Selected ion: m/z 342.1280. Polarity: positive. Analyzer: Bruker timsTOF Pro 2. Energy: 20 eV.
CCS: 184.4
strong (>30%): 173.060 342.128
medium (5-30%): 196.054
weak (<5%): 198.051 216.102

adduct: [M+H]+
formula: C18H19N3O2S
fragments: 196.054 C8H10N3OS+; 173.060 C11H9O2+
smiles: Cc1c(C(=O)N2CCN(c3nccs3)CC2)oc2c(C)cccc12
name: 1-(3,7-dimethyl-1-benzofuran-2-carbonyl)-4-(1,3-thiazol-2-yl)piperazine
